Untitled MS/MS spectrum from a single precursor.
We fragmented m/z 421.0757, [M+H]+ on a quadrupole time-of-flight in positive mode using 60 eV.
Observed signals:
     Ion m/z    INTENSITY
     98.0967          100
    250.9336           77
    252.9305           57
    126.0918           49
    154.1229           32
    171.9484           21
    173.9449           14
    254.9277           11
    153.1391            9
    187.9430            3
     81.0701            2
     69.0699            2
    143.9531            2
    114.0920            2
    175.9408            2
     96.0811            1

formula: C17H22Cl2N2O4S
name: 2,4-dichloro-5-methanesulfonyl-N-[3-(2-oxoazepan-1-yl)propyl]benzamide
smiles: CS(=O)(=O)c1cc(C(=O)NCCCN2CCCCCC2=O)c(Cl)cc1Cl
